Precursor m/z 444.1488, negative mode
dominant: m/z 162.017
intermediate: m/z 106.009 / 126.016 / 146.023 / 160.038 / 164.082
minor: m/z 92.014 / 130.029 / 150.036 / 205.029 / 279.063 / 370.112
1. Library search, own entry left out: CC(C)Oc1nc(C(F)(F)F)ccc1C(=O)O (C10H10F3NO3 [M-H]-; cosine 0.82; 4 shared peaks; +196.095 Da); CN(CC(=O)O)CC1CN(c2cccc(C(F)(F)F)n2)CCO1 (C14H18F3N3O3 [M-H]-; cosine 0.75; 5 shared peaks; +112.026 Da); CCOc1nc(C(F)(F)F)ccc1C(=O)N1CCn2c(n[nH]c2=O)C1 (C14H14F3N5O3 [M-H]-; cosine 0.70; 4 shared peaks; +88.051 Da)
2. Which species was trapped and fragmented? [M+HCOO]-
3. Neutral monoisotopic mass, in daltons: 399.1518
4. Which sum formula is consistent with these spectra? C17H20F3N5O3
5. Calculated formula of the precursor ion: C18H21F3N5O5-
6. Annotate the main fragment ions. 164.082 C8H10N3O-, 162.017 C6H3F3NO-, 160.038 C7H5F3N-, 146.023 C6H3F3N-, 126.016 C6H2F2N-
7. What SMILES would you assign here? CCOc1nc(C(F)(F)F)ccc1C(=O)NC1CCc2nc(COC)nn2C1
8. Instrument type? Bruker timsTOF Pro 2
9. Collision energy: 60 eV
10. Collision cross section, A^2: 206.6
